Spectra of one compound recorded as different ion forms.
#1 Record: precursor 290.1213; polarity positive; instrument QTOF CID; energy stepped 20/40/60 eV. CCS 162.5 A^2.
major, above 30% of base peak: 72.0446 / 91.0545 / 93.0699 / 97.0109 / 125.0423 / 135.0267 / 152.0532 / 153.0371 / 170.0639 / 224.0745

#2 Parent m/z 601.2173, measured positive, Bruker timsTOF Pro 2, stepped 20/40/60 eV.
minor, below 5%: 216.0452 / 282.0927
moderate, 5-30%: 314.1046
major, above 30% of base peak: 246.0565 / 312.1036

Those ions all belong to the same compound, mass 289.1140 from 290.1213 as [M+H]+; 289.1140 from 601.2173 as [2M+Na]+.
1. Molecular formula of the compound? C16H19NO2S
2. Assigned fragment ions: from the [M+H]+ precursor, 224.0745 C11H14NO2S+, 153.0371 C8H9OS+, 152.0532 C8H10NS+, 135.0267 C8H7S+, 125.0423 C7H9S+
3. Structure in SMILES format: O=C(NCC1OCCc2sccc21)C1CC2C=CC1C2
